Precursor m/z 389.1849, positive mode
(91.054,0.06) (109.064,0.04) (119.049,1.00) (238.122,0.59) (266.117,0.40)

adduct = [M+H]+
formula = C24H24N2O3
groups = amide; methoxy; benzene ring
smiles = COc1ccc(NC(=O)C(Cc2ccccc2)NC(=O)c2ccc(C)cc2)cc1
instrument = Orbitrap ID-X
collision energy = NCE 15/20/60 merged
